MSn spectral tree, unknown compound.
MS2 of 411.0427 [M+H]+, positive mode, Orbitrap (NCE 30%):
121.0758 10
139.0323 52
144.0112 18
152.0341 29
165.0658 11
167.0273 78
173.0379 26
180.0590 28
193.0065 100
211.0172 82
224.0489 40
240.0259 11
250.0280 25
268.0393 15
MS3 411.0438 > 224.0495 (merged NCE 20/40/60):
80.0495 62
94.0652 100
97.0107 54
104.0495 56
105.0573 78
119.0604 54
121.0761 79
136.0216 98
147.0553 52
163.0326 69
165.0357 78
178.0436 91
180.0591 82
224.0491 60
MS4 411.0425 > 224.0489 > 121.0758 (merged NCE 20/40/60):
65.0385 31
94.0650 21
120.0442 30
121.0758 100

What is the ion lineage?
C15H15N4O6S2+ -(C6H5NO4S)-> C9H10N3O2S+
Q: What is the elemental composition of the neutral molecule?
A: C15H14N4O6S2
Q: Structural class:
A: Lactams / Beta lactams
Q: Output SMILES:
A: Nc1nc(C(=CCC(=O)O)C(=O)NC2C(=O)N3C(C(=O)O)=CCSC23)cs1
Q: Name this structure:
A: ceftibuten
